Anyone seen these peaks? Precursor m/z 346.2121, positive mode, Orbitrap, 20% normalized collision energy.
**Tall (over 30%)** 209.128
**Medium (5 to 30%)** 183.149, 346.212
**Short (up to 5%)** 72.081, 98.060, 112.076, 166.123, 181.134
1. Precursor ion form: [M+H]+
2. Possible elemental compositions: C19H27N3O3 (-1.2 ppm), C10H29FN7O3P (-1.5 ppm), C11H29ClFN7O2 (-2.0 ppm), C14H30F3N3OS (-3.9 ppm); 15 CHNOPSFCl formulas within 5 ppm
3. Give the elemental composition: C19H27N3O3
4. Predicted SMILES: C(CNC(=O)N1CCC(C(=O)N2CCCC2)CC1)c1cccc(O)c1
